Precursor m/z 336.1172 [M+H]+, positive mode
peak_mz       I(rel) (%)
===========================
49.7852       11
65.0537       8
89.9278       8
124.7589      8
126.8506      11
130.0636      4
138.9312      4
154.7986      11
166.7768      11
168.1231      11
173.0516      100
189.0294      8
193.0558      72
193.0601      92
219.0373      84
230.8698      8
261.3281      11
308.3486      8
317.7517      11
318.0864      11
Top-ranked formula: C13H16F3N3O4
Loss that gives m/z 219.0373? C5H11NO2
Molecular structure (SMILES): FC(F)(F)Cn1cccc(NC(=O)NC2(CO)CCOC2)c1=O
Which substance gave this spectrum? 3-[3-(hydroxymethyl)oxolan-3-yl]-1-[2-oxo-1-(2,2,2-trifluoroethyl)-1,2-dihydropyridin-3-yl]urea
Instrument: Bruker timsTOF Pro 2
Which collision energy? 40 eV
CCS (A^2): 227.8
